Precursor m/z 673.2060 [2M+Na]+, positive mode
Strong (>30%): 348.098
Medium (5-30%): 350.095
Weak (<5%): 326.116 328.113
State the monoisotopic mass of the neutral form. 325.1081. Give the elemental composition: C16H20ClNO4. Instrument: Bruker timsTOF Pro 2. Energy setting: 40 eV. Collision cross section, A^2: 242.2.
